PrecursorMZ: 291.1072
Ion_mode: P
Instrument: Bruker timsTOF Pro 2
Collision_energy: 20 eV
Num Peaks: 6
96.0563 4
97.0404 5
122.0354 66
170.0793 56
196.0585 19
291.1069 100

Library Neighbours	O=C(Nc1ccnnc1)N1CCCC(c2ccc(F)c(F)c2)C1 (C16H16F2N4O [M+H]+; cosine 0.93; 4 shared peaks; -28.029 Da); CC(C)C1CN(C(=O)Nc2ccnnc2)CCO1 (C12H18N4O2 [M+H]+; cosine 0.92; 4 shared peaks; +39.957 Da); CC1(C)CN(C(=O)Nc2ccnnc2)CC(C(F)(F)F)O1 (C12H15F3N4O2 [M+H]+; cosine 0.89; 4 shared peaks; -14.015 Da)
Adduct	[M+H]+
Candidate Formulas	C11H13F3N4O2 (+3.0 ppm), C11H16F2N4OS (-4.7 ppm), C9H18N6OS2 (+5.4 ppm); 34 CHNOPSFCl formulas within 10 ppm
Formula	C11H13F3N4O2
Precursor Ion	C11H14F3N4O2+
Fragments	196.0585 C7H9F3NO2+; 170.0793 C6H11F3NO+; 122.0354 C5H4N3O+
Smiles	O=C(Nc1ccncn1)N1CCC(O)(C(F)(F)F)CC1
